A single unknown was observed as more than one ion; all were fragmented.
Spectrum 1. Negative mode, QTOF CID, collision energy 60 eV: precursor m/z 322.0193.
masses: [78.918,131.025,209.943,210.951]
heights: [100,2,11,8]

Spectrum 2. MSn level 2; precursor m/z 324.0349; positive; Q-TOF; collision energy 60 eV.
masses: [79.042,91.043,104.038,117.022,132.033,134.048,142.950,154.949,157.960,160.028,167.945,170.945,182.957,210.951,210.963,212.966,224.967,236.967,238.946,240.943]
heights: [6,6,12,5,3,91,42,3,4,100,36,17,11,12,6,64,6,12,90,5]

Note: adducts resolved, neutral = 323.0266 from 322.0193 as [M-H]-, 323.0276 from 324.0349 as [M+H]+.
1. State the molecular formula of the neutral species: C13H14BrN3O2
2. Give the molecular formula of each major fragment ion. from the [M-H]- precursor, 210.951 C7H4BrN2O-, 209.943 C7H3BrN2O-, 78.918 Br-
3. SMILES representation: NC(=O)CC1(CNc2nc3cc(Br)ccc3o2)CC1
